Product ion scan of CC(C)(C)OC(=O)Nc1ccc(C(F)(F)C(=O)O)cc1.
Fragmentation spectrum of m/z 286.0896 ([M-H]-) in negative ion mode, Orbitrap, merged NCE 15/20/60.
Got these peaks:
107.0375 107 C6H5NO-
141.0394 52 C7H5F2N-
242.0995 999 C12H14F2NO2-
286.0891 240 C13H14F2NO4-
